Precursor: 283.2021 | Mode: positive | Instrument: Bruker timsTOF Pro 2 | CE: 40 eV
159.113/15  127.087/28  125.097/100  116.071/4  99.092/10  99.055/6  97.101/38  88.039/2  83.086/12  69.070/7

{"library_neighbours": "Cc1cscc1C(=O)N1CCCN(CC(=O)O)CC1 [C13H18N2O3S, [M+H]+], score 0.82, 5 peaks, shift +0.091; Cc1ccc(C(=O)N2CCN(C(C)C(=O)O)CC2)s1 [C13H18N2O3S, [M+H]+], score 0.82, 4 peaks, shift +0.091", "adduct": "[M+H]+", "formula": "C15H26N2O3", "precursor_ion": "C15H27N2O3+", "groups": "amide, methoxy, carbamate", "smiles": "COC(=O)N1CCCN(C(=O)C2C(C)(C)C2(C)C)CC1"}
